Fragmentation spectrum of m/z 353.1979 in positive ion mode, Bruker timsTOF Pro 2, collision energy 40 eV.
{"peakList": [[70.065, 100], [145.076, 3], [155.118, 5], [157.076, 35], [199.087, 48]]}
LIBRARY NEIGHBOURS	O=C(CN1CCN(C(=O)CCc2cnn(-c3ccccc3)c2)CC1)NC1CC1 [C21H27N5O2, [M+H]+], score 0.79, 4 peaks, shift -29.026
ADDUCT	[M+H]+
CANDIDATE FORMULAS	C20H24N4O2 (+2.0 ppm), C12H25F5N4O2 (+2.4 ppm), C16H30ClFN2O3 (-6.5 ppm); 40 CHNOPSFCl formulas within 10 ppm
FORMULA	C20H24N4O2
FRAGMENTS	199.087 C12H11N2O+; 157.076 C10H9N2+; 155.118 C8H15N2O+; 145.076 C9H9N2+; 70.065 C4H8N+
DIAGNOSTIC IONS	70.065 = pyrrolinium (proline/pyrrolidine immonium)
SMILES	O=C(NC1CC1)C1CCCN1C(=O)CCc1cnn(-c2ccccc2)c1
NAME	N-cyclopropyl-1-[3-(1-phenyl-1H-pyrazol-4-yl)propanoyl]pyrrolidine-2-carboxamide
